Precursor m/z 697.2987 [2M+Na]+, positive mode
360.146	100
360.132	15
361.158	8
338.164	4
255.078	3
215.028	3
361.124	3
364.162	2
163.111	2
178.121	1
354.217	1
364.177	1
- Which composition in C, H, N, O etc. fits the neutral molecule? C18H19N5O2
- SMILES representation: Cc1ccccc1CCc1cc(NC(=O)c2ccc(=O)n(C)n2)[nH]n1
- Best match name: 1-methyl-N-{3-[2-(2-methylphenyl)ethyl]-1H-pyrazol-5-yl}-6-oxo-1,6-dihydropyridazine-3-carboxamide
- Which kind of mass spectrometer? Bruker timsTOF Pro 2
- Collision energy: 60 eV
- CCS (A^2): 266.9
